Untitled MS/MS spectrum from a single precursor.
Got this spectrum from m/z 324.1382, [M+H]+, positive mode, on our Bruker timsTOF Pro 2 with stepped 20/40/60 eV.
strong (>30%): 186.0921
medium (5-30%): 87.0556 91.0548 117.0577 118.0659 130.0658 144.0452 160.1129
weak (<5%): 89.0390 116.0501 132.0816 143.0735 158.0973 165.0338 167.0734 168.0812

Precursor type [M+H]+; M(neutral) = 324.1382 - 1.0073 = 323.1309 Da.
Exam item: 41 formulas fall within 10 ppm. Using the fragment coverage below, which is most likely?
C15H19ClFN5 -1.2 ppm, 100%
C15H21N3O3S +1.7 ppm, 99%
C10H16F3N7O2 -2.6 ppm, 100%
Equally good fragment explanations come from C15H21N3O3S and C15H19ClFN5. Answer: C15H21N3O3S, with +1.7 ppm error and RDBE 7.
Formulas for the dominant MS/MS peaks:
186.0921 C12H12NO+, loss of C3H10N2O2S
160.1129 C11H14N+, loss of C4H8N2O3S
144.0452 C9H6NO+, loss of C6H16N2O2S
118.0659 C8H8N+, loss of C7H14N2O3S
87.0556 C3H7N2O+, loss of C12H15NO2S
Best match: CCCn1c(C(=O)NCCNS(C)(=O)=O)cc2ccccc21 [C15H21N3O3S]
